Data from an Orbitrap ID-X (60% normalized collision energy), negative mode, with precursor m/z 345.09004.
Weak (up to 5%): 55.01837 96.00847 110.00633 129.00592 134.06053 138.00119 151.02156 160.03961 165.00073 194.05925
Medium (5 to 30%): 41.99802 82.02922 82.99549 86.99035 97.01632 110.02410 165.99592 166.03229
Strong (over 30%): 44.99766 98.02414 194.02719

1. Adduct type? [M+HCOO]-
2. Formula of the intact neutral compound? C16H16N2O2S
3. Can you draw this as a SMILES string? O=C(NCc1cccs1)C1CC(=O)N(c2ccccc2)C1
